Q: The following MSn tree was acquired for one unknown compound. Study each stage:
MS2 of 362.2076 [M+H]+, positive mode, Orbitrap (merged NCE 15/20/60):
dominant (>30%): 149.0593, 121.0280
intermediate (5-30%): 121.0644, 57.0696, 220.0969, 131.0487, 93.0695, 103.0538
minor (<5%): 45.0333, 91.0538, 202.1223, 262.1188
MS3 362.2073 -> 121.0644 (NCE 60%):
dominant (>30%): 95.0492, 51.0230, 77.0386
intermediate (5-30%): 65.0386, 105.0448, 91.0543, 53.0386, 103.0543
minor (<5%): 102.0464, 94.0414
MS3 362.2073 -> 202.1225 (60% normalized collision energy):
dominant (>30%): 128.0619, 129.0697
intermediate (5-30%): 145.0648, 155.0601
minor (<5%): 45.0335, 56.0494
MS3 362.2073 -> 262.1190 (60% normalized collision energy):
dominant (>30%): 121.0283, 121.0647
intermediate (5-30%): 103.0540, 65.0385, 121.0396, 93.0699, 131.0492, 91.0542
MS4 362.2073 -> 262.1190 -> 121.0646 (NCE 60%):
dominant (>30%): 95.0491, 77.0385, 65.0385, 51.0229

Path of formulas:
C19H28N3O4+ -(C11H19N3O3)-> C8H9O+
C19H28N3O4+ -(C6H12O)-> C13H16N3O3+ -(C5H7N3O2)-> C8H9O+
Give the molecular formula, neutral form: C19H27N3O4. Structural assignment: CCOc1ccccc1C(=O)N(C)Cc1nc(C(C)OCC(C)C)no1.
